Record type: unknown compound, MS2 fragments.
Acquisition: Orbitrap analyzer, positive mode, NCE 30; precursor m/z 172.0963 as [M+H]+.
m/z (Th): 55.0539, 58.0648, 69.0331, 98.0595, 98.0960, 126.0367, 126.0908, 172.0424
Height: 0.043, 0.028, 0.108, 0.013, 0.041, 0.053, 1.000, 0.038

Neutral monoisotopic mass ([M+H]+): 172.0963 - 1.0073 = 171.0890 Da
Lone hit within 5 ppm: C8H13NO3; error -3.0 ppm; RDBE 3.
Here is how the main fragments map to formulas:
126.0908 C7H12NO+, loss of formic acid (or H2O + CO) (CH2O2)
98.0960 C6H12N+, loss of C2H2O3
69.0331 C4H5O+, loss of C4H9NO2
55.0539 C4H7+, loss of C4H7NO3
Observed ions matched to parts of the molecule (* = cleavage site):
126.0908 *C(CC)N1CCCC1=O
Compound: 2-(2-oxopyrrolidin-1-yl)butanoic Acid. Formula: C8H13NO3. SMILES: CCC(C(=O)O)N1CCCC1=O.
